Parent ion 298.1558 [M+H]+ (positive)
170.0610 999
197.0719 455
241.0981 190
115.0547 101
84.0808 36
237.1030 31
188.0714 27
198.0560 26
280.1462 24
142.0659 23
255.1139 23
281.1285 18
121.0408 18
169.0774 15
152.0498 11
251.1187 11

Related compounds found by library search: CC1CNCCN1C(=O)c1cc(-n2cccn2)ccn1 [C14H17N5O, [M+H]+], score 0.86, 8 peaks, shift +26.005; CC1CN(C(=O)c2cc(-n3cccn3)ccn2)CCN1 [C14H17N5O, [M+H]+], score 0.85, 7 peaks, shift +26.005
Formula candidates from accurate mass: C9H21ClFN7O (+1.7 ppm), C17H19N3O2 (+2.7 ppm), C15H24NO3P (-2.9 ppm), C9H23N5O4S (+4.9 ppm), C13H25ClFNO3 (-7.3 ppm); 21 CHNOPSFCl formulas within 10 ppm
Which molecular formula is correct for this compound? C17H19N3O2
Peak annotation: 241.0981 C14H13N2O2+; 197.0719 C12H9N2O+; 170.0610 C11H8NO+
Assign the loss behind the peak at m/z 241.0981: C3H7N
Count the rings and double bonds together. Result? 10
Compound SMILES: C1CN(C(=O)c2cc(Oc3ccccc3)ccn2)CC(C)N1
Which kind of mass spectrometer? Bruker timsTOF Pro 2
CE: 40 eV
CCS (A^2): 171.3
